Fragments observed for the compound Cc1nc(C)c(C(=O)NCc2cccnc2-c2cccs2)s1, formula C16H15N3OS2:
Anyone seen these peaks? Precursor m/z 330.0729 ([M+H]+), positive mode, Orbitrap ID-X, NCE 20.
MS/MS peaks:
140.0163,14
162.0371,2
174.0371,36
330.0728,100
